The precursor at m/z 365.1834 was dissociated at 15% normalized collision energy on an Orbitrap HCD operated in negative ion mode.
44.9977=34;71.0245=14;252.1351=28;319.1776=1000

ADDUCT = [M+HCOO]-
FORMULA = C16H24N4O3
NAME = 2-(cyclohexylformamido)-N-[(3-cyclopropyl-1,2,4-oxadiazol-5-yl)methyl]propanamide
SMILES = CC(NC(=O)C1CCCCC1)C(=O)NCc1nc(C2CC2)no1
